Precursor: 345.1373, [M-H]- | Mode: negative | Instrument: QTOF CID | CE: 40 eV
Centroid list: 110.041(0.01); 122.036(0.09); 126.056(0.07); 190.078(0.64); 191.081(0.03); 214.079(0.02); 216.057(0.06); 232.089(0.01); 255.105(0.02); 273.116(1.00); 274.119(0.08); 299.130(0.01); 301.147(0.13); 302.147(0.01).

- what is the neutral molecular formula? C17H19FN4O3
- Structure, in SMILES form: Cc1cc(NC(=O)CN2CCCC2C(=O)O)n(-c2ccc(F)cc2)n1
